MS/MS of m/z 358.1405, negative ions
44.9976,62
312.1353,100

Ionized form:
[M+HCOO]-
Predicted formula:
C17H19N3O3
Annotated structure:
Cc1nc2c([nH]1)CC(C(=O)NCc1ccc3c(c1)OCO3)CC2
Which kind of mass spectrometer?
Orbitrap ID-X
Collision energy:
NCE 20
